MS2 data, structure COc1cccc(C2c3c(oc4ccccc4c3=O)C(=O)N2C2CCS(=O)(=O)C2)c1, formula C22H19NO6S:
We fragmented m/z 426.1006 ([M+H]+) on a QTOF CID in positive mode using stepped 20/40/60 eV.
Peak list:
strong (>30%): 426.1018 [C22H20NO6S+]
medium (5-30%): 119.0163 [C4H7O2S+] 121.0287 145.0648 [C10H9O+] 172.0395 [C10H6NO2+] 200.0345 [C11H6NO3+] 250.0626 263.0689 [C17H11O3+] 264.0735 265.0839 [C17H13O3+] 280.0975 [C17H14NO3+] 306.0774 [C18H12NO4+] 307.0833 [C18H13NO4+] 308.0915 [C18H14NO4+] 318.0437 [C15H12NO5S+]
weak (<5%): 121.0654 [C8H9O+] 222.0673 [C15H10O2+] 234.0669 [C16H10O2+] 281.0809 332.0918 [C20H14NO4+]
